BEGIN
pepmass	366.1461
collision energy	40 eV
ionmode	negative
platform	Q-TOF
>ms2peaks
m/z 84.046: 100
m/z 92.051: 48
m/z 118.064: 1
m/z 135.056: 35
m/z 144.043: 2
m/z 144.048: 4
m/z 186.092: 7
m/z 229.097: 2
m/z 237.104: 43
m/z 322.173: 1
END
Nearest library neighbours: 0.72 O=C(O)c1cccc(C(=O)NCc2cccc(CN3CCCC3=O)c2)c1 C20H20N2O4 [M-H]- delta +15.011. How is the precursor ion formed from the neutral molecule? [M-H]-. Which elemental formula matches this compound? C20H21N3O4. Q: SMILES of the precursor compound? Cc1ncc(C(=O)O)cc1C(=O)NCc1ccc(CN2CCCC2=O)cc1.
